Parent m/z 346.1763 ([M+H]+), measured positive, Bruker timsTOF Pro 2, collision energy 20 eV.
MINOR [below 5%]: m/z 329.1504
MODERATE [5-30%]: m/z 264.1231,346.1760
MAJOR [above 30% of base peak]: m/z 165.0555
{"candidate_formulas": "C18H23N3O4 (+0.5 ppm), C19H19N7 (-3.4 ppm), C18H26ClF2NO (+5.6 ppm), C12H25F2N3O6 (-6.1 ppm), C12H28ClN3O6 (+6.8 ppm); 47 CHNOPSFCl formulas within 10 ppm", "formula": "C18H23N3O4", "fragments": "264.1231 C14H18NO4+; 165.0555 C9H9O3+", "smiles": "COc1cc(CNC2CCCOC2c2cnn(C)c2)cc2c1OCO2", "name": "(2R,3S)-N-[(7-methoxy-1,3-dioxaindan-5-yl)methyl]-2-(1-methyl-1H-pyrazol-4-yl)oxan-3-amine"}
